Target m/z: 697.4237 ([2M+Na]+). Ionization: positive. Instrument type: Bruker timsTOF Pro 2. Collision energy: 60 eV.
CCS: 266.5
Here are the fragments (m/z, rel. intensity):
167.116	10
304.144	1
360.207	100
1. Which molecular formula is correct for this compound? C18H28FN3O2
2. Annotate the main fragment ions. 167.116 C7H16N2NaO+
3. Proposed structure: CN(CC(=O)NC(C)(C)C)C(=O)NCC(C)(C)c1ccccc1F
4. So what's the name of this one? N-tert-butyl-2-({[2-(2-fluorophenyl)-2-methylpropyl]carbamoyl}(methyl)amino)acetamide
